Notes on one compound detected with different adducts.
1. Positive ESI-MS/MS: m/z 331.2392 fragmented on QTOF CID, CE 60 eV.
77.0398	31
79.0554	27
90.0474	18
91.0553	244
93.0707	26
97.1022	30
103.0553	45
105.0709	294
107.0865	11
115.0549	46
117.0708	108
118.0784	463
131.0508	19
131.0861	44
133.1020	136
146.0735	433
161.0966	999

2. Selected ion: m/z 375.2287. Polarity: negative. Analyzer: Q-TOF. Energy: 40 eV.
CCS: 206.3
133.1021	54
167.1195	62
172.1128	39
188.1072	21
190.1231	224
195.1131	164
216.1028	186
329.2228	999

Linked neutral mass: 330.2319 from 331.2392 as [M+H]+, 330.2305 from 375.2287 as [M+HCOO]-
FORMULA: C20H30N2O2
FRAGMENTS: from the [M+H]+ precursor, 161.0966 C11H13O+; 146.0735 C10H10O+; 133.1020 C10H13+; 118.0784 C9H10+; 117.0708 C9H9+
SMILES: CC1CCC(NC(=O)CNC(=O)c2ccc(C(C)(C)C)cc2)CC1
